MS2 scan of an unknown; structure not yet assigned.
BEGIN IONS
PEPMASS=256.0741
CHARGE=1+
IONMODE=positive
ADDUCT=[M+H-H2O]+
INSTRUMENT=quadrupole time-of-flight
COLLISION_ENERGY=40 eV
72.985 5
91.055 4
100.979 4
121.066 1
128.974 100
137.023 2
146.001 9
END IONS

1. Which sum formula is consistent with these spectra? C12H16ClNO4
2. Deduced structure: CCC(CC)(CNC(=O)c1ccc(Cl)o1)C(=O)O
